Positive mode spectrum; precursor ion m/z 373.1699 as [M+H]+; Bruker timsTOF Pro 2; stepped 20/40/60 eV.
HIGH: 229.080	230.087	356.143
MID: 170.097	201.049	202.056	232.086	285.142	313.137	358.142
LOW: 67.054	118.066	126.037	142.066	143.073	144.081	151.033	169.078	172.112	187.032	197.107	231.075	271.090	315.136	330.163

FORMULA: C19H24N4O2S
GROUPS: amide, urea, thioether, benzene ring, imidazole
SMILES: CC(C)C(Sc1nc2c(n1-c1ccccc1)CCCC2)C(=O)NC(N)=O
NAME: {3-methyl-2-[(1-phenyl-4,5,6,7-tetrahydro-1H-1,3-benzodiazol-2-yl)sulfanyl]butanoyl}urea
